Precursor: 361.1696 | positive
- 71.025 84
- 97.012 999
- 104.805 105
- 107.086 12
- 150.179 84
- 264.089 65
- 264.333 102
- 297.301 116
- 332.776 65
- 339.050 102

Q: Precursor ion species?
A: [M+H]+
Q: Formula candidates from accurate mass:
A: C18H24N4O2S (+0.9 ppm), C13H27F3N4S2 (-1.7 ppm), C14H24N4O7 (-6.0 ppm), C18H21FN4O3 (+7.1 ppm); 74 CHNOPSFCl formulas within 10 ppm
Q: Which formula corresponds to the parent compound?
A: C18H24N4O2S
Q: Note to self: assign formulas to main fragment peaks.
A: 71.025 C2H3N2O+
Q: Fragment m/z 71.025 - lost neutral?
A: C16H22N2OS
Q: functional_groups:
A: amide; tertiary amine; piperazine; thiophene
Q: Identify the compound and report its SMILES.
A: CN1CCN(C(=O)C(C)(C)c2cccs2)CC1c1nc(C2CC2)no1
Q: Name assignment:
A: 1-[3-(3-cyclopropyl-1,2,4-oxadiazol-5-yl)-4-methylpiperazin-1-yl]-2-methyl-2-(thiophen-2-yl)propan-1-one
Q: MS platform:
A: Bruker timsTOF Pro 2
Q: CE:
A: 60 eV
Q: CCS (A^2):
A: 264.6
